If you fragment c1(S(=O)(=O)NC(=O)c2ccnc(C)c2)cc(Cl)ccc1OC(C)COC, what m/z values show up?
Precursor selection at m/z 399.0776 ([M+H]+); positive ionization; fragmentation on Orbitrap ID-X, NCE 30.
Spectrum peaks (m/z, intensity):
45.033 / 35; 73.065 / 342; 119.060 / 925; 120.044 / 39; 137.071 / 999; 138.055 / 53; 199.017 / 64; 217.028 / 603; 327.020 / 201; 399.078 / 24
